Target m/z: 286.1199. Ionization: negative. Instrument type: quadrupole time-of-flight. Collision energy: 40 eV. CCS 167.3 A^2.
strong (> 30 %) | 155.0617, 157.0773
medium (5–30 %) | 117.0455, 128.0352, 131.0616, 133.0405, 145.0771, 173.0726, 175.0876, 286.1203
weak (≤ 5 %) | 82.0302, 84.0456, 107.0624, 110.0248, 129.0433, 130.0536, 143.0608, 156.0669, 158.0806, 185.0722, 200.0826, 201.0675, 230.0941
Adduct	[M-H]-
Formula	C15H17N3O3
Smiles	O=C1CCC(C(=O)Nc2ccccc2N2CCCC2=O)N1
